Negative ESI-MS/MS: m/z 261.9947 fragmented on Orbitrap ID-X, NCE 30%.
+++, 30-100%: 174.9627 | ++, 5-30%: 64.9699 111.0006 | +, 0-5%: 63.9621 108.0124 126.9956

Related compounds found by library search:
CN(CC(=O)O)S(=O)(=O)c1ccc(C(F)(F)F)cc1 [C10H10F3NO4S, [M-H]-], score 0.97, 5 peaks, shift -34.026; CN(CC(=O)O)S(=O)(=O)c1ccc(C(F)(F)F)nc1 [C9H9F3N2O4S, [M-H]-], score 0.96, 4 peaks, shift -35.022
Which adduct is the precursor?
[M-H]-
Molecular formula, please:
C9H10ClNO4S
Index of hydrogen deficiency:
5
Q: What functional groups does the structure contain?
carboxylic acid, sulfonamide, benzene ring, aryl chloride
Which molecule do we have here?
3-Chloro-4-(dimethylsulfamoyl)benzoic acid
In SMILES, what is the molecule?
O=C(O)c1ccc(S(=O)(=O)N(C)C)c(Cl)c1
